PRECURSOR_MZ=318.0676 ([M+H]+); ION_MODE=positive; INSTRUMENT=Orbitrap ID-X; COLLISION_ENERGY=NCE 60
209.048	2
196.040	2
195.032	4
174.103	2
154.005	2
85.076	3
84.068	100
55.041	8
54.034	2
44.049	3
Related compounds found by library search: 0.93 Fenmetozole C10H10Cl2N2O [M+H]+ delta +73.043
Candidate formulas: C9H10F2N7O2P (+0.5 ppm), C12H16ClN3O3S (+0.7 ppm), C13H11F4N3S (-2.1 ppm); 36 CHNOPSFCl formulas within 5 ppm
Candidate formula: C12H16ClN3O3S
Predicted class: Benzenoids > Benzene and substituted derivatives > Sulfanilides
Suggested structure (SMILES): Cc1c(OCC2=NCCN2)ccc(Cl)c1NS(C)(=O)=O
Best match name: Dabuzalgron
